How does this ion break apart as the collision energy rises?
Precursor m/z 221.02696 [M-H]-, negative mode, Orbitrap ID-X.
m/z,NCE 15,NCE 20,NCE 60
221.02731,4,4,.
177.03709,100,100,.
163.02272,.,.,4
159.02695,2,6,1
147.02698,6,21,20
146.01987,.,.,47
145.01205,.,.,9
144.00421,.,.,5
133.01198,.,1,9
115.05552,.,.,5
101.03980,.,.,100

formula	C11H10O3S
smiles	COCc1c(C(=O)O)sc2ccccc12
